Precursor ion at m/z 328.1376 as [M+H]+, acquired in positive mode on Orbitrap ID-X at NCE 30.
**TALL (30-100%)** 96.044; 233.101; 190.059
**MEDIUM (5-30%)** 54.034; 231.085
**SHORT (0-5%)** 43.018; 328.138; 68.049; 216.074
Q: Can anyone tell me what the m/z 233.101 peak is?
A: C9H12F3N4+
Q: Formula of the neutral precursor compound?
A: C14H16F3N5O
Q: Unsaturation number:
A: 8
Q: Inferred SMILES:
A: Cc1oncc1CN1CCN(c2nccc(C(F)(F)F)n2)CC1
